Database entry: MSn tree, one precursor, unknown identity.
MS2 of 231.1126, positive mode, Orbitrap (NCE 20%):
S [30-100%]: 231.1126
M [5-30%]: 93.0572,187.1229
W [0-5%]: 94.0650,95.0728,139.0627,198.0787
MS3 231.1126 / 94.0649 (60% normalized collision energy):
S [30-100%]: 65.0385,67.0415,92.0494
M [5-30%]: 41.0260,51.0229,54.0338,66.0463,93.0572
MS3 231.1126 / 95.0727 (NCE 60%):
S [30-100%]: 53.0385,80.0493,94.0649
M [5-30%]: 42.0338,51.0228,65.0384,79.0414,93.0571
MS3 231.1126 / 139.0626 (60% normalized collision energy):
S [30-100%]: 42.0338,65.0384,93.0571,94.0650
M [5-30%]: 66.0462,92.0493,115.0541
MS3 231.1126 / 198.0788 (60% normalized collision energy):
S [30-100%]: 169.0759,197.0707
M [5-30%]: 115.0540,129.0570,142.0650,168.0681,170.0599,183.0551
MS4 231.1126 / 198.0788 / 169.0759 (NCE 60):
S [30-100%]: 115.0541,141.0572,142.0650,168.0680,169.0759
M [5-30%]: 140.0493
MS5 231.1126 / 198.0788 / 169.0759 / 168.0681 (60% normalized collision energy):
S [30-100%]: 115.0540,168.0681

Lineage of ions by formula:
C13H15N2O2+, minus C7H7NO2 gives C6H8N+
C13H15N2O2+, minus C7H6NO2 gives C6H9N+
C13H15N2O2+, minus C6H6N gives C7H9NO2+
C13H15N2O2+, minus CH5O gives C12H10N2O+, minus CHO gives C11H9N2+, minus H gives C11H8N2+
adduct: [M+H]+
formula: C13H14N2O2
smiles: Cc1cc(C(=O)O)c(C)n1Cc1ccncc1
